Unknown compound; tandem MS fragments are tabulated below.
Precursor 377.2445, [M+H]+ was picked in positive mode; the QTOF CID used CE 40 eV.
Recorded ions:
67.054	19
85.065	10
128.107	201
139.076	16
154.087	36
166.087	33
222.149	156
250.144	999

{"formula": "C21H32N2O4", "smiles": "O=C(C1CCC(C(=O)N2CCOC3CCCC32)C1)N1CCOC2CCCC21"}
